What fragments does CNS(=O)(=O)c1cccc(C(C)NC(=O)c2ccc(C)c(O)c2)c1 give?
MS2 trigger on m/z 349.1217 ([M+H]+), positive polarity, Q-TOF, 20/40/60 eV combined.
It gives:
moz = [77.039, 91.054, 103.055, 105.070, 109.065, 152.071, 198.059, 349.122]
relInt = [16, 21, 22, 37, 58, 100, 48, 24]
assignment = ["C6H5+", "C7H7+", "C8H7+", "C8H9+", "C7H9O+", "C8H10NO2+", "C9H12NO2S+", "C17H21N2O4S+"]
